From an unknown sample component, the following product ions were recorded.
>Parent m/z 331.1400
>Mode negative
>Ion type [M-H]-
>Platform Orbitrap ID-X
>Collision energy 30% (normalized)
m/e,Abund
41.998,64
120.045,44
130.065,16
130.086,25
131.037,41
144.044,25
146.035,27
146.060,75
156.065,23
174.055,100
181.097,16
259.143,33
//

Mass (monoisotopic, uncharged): 332.1485. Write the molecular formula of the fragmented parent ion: C16H19N4O4-. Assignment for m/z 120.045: C7H6NO-. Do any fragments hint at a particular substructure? 41.998 = cyanate. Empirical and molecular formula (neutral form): C16H20N4O4. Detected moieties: carboxylic acid, amide, benzene ring. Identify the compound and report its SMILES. CCC(C)C(NC(=O)C(C)n1nnc2ccccc2c1=O)C(=O)O. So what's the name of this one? EiM07-17605.
